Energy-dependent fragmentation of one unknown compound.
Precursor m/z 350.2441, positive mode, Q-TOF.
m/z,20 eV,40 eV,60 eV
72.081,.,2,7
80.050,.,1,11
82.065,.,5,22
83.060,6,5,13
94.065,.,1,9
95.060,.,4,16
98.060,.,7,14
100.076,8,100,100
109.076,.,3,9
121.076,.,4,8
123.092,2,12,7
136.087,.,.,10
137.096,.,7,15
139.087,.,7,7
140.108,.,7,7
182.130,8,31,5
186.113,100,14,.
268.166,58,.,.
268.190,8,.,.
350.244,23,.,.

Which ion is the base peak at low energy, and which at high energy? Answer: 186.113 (C9H16NO3+) and 100.076 (C5H10NO+), respectively.
adduct	[M+H]+
fragments	268.166 C13H22N3O3+; 186.113 C9H16NO3+; 182.130 C9H16N3O+; 137.096 C9H13O+; 123.092 C7H11N2+; 100.076 C5H10NO+; 98.060 C5H8NO+; 95.060 C5H7N2+
formula	C19H31N3O3
smiles	O=C(C(CC)OC1CCCCC1)N1CCOC(C)(c2cnn(C)c2)C1
